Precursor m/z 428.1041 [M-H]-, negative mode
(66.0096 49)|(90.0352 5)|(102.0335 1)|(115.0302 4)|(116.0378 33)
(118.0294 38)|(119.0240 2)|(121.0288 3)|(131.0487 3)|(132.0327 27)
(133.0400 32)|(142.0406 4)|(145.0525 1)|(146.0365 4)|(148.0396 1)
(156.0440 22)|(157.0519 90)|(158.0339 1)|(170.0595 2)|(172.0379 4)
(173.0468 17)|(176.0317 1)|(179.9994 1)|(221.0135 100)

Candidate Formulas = C20H20F4NO3P (-0.7 ppm), C19H19N5O5S (+1.6 ppm), C14H26Cl2N5O4P (+3.3 ppm), C18H21ClF5NO3 (-3.8 ppm), C24H17ClFN5 (-10.0 ppm); 238 CHNOPSFCl formulas within 10 ppm
Formula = C19H19N5O5S
Fragments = 221.0135 C8H5N4O2S-, 157.0519 C8H5N4-, 132.0327 C5H2N5-, 66.0096 C2N3-
Groups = amide; methoxy; sulfonamide; benzene ring
Smiles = COc1ccc(CCNC(=O)c2nc3n(n2)-c2ccccc2S(=O)(=O)N3)cc1OC
Instrument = Bruker timsTOF Pro 2
Collision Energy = 60 eV
Ccs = 197.4
